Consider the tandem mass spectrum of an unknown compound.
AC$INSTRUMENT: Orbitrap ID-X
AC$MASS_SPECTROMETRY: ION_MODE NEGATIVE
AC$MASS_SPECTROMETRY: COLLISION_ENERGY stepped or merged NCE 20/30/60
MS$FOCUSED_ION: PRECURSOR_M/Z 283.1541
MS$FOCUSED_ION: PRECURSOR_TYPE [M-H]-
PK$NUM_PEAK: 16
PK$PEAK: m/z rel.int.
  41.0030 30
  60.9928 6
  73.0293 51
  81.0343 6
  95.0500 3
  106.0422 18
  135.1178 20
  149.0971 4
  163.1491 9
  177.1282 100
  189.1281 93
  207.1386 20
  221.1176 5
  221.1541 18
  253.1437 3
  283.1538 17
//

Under [M-H]-, neutral M equals 283.1541 + 1.0073 = 284.1614 Da.
Mass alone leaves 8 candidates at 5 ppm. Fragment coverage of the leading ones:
C9H25N4O4P +0.1 ppm, 88%
C10H25ClN4O3 -0.5 ppm, 77%
C8H21FN6O4 +1.9 ppm, 92%
C15H24O5 -3.5 ppm, 100%
Fragment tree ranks C15H24O5 first (-3.5 ppm, RDBE 4).
Product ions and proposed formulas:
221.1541 C14H21O2-, loss of CH2O3
207.1386 C13H19O2-, loss of C2H4O3
189.1281 C13H17O-, loss of C2H6O4
177.1282 C12H17O-, loss of C3H6O4
163.1491 C12H19-, loss of C3H4O5
135.1178 C10H15-, loss of C5H8O5
106.0422 C7H6O-, loss of C8H17O4
73.0293 C3H5O2-, loss of C12H18O3
41.0030 C2HO-, loss of C13H22O4
Substructure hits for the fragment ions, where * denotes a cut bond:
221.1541 *CC(*)C(C=CC=CCCC)CCC(=O)OC
177.1282 *CCC(C=CC=CCCC)C(*)CO
135.1178 *CCC(*)C=CC=CCCC
73.0293 *CC(=O)OC
Everything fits CCCC=CC=CC(CCC(=O)OC)C(CO)C(=O)O, a C15H24O5 molecule.
